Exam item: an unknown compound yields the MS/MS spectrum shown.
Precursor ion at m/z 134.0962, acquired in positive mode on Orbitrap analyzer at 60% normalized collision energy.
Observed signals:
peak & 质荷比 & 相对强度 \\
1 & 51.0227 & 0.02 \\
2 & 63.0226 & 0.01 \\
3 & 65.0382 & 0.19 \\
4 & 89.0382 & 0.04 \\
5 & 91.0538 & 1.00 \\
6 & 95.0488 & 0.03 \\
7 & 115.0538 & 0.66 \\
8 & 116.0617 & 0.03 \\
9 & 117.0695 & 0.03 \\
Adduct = [M+H]+
Formula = C9H11N
Smiles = NC1CC1c1ccccc1
